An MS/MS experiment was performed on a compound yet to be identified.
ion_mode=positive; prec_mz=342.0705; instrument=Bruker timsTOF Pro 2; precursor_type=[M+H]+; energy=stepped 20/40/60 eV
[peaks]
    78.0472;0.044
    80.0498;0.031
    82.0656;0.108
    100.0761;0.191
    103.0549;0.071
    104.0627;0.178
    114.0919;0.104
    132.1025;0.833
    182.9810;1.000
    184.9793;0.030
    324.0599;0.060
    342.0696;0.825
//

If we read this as [M+H]+, the neutral should be 342.0705 - 1.0073 = 341.0632 Da.
Allowing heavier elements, C15H20BrNO3 fits at +1.7 ppm (RDBE 6).
Interpreting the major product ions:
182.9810 C8H8Br+, loss of C7H13NO3
132.1025 C6H14NO2+, loss of C9H7BrO
104.0627 C8H8+, loss of C7H13BrNO3
100.0761 C5H10NO+, loss of C10H11BrO2
82.0656 C5H8N+, loss of C10H13BrO3
Assigned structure COC1CC(CO)N(C(=O)Cc2ccc(Br)cc2C)C1; molecular formula C15H20BrNO3.
